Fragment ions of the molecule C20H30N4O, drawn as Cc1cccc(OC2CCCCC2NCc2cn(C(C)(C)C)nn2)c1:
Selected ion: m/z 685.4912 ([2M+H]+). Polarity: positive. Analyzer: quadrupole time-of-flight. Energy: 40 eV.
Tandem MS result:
mz_values = np.array([343.250, 287.187, 235.194, 315.245])
intensity_values = np.array([100, 15, 5, 2])
